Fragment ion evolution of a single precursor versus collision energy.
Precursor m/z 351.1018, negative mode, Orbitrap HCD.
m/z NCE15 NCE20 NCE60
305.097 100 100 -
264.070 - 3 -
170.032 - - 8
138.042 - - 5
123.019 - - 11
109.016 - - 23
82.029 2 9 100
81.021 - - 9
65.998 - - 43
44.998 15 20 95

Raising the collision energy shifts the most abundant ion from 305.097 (C15H17N2O3S-) to 82.029 (C4H4NO-).
PRECURSOR_TYPE: [M+HCOO]-. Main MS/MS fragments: 305.097 C15H17N2O3S-, 123.019 C5H3N2O2-, 109.016 C5H3NO2-, 82.029 C4H4NO-, 65.998 C3NO-. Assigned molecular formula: C15H18N2O3S. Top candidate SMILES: Cc1oncc1C(=O)NCC1(c2cccs2)CCOCC1.
